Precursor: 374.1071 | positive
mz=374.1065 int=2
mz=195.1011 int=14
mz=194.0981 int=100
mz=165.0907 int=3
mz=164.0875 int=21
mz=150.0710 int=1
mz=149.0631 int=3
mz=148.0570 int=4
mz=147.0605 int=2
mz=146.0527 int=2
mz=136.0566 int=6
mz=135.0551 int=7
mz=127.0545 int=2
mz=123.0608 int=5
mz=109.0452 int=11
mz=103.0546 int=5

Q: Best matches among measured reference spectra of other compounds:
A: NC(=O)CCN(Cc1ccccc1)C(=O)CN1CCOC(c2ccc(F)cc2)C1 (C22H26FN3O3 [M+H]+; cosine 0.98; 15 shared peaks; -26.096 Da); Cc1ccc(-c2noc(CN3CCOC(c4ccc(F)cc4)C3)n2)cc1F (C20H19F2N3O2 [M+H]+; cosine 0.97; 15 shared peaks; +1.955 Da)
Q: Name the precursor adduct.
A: [M+H]+
Q: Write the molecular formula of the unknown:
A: C19H17ClFN3O2
Q: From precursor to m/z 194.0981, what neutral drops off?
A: C8H5ClN2O
Q: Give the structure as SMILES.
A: Fc1cccc(C2CN(Cc3nc(-c4cccc(Cl)c4)no3)CCO2)c1
Q: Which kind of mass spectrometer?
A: Bruker timsTOF Pro 2
Q: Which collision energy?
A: 20/40/60 eV combined
Q: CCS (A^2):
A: 194.5
